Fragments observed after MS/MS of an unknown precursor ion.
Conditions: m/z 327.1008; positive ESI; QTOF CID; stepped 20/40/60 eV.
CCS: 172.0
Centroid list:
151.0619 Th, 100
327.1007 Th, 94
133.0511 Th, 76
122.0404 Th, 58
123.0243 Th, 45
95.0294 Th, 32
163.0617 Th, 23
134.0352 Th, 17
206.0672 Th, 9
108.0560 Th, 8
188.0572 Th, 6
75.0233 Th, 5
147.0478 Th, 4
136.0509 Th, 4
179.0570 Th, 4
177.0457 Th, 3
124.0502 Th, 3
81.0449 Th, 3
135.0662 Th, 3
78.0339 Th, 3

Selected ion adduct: [M+H]+. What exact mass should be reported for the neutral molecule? 326.0928. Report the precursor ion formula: C15H12FN6O2+. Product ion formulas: 177.0457 C9H6FN2O+, 163.0617 C7H7N4O+, 151.0619 C6H7N4O+, 134.0352 C6H4N3O+, 133.0511 C6H5N4+, 95.0294 C6H4F+, 75.0233 C6H3+. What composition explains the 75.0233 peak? C6H3+. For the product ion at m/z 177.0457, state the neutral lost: C6H6N4O. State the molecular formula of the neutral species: C15H11FN6O2. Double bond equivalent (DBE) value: 13. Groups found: benzene ring; pyrazole; pyrimidine; aryl fluoride. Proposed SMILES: Cn1ncc2c(=O)n(Cc3noc(-c4ccc(F)cc4)n3)cnc21. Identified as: 5-{[5-(4-fluorophenyl)-1,2,4-oxadiazol-3-yl]methyl}-1-methyl-1H,4H,5H-pyrazolo[3,4-d]pyrimidin-4-one.
